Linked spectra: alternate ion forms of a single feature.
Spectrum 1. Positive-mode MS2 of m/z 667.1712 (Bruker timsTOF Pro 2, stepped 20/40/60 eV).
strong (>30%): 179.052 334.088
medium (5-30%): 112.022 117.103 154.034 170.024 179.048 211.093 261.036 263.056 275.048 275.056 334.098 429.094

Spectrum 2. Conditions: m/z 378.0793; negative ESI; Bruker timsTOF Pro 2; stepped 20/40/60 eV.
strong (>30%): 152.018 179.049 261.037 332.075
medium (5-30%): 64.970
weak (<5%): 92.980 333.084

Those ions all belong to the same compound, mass 333.0820 from 667.1712 as [2M+H]+; 333.0811 from 378.0793 as [M+HCOO]-.
Q: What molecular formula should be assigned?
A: C12H19N3O4S2
Q: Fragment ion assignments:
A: from the [2M+H]+ precursor, 334.088 C12H20N3O4S2+, 261.036 C9H13N2O3S2+, 179.048 C5H11N2O3S+, 117.103 C5H13N2O+, 112.022 C5H6NS+
Q: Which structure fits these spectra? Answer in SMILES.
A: CC(=O)NCc1ccc(S(=O)(=O)N(C)CC(=O)N(C)C)s1
